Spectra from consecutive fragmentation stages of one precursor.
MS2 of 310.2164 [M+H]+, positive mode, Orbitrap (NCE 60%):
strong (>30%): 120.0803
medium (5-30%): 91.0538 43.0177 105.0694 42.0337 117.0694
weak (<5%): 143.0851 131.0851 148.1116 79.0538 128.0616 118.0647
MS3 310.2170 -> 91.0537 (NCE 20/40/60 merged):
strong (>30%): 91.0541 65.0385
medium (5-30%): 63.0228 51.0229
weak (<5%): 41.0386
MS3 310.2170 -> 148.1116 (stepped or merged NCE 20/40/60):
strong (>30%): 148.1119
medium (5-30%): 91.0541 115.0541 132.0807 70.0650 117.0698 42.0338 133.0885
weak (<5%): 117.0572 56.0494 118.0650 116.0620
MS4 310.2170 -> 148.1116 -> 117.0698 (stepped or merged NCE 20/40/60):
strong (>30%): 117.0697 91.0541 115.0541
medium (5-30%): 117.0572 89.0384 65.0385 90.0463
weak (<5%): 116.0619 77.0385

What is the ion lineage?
C21H28NO+ -(C14H21NO)-> C7H7+
C21H28NO+ -(C11H14O)-> C10H14N+ -(CH5N)-> C9H9+
MolecularFormula: C21H27NO
Proposed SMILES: CC1C(c2ccccc2)N(C)C(c2ccccc2)C(C)C1(C)O
Which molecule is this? 1,3,4,5-tetramethyl-2,6-diphenylpiperidin-4-ol
